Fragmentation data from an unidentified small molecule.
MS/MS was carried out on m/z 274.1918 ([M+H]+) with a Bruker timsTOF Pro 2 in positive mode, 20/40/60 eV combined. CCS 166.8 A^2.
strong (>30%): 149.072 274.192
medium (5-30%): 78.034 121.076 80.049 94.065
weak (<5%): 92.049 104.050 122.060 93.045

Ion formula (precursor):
C16H24N3O+
Chemical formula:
C16H23N3O
Total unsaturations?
7
Substructures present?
amide; aniline nitrogen; pyridine; pyrrolidine
Report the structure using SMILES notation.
CN(C)c1ncccc1C(=O)N1CC2CCCCC2C1
